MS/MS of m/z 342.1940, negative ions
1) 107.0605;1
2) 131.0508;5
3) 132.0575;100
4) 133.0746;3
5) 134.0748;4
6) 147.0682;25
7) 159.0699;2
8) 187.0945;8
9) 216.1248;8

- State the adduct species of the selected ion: [M-H]-
- Which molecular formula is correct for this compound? C18H25N5O2
- Proposed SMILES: Cc1cn2nc(NC3CCN(C(=O)CC4CCCCO4)C3)ccc2n1
- MS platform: Bruker timsTOF Pro 2
- Which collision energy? 60 eV
- Collision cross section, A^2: 186.0
